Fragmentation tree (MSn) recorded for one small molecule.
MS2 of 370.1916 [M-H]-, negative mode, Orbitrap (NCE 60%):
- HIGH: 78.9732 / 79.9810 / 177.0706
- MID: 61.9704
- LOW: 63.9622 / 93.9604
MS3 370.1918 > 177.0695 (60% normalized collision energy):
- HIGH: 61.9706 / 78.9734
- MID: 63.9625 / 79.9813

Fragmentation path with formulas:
C16H28N5O3S- -(C10H15N3O)-> C6H13N2O2S-
1. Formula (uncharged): C16H29N5O3S
2. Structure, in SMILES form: CCc1nn(C)c(CC)c1CNC(=O)N1CCC(CS(N)(=O)=O)CC1
